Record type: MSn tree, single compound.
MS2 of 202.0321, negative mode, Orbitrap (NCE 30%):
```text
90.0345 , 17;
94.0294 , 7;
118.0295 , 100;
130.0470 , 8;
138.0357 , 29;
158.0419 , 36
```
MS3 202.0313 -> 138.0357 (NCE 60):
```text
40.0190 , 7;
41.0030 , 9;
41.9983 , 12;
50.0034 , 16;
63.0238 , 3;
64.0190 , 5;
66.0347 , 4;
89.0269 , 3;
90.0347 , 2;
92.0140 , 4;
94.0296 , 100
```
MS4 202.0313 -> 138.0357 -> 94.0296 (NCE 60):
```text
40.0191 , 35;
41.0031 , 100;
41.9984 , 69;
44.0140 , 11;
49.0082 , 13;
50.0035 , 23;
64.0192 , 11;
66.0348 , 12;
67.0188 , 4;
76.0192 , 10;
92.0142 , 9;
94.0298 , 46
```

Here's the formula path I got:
C8H6F2NO3- -(CHFO2)-> C7H5FNO- -(C2HF)-> C5H4NO-
1. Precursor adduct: [M-H]-
2. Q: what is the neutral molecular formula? C8H7F2NO3
3. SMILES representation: O=C(O)c1ccn(CC(F)F)c(=O)c1
